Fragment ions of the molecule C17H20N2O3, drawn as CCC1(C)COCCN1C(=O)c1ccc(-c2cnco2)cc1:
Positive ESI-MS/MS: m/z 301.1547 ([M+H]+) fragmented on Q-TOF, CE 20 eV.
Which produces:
**abundant, over 30%** 172.0397 [C10H6NO2+],215.0819 [C12H11N2O2+]
**less abundant, 5 to 30%** 216.0656 [C12H10NO3+],233.0923 [C12H13N2O3+],301.1544 [C17H21N2O3+]
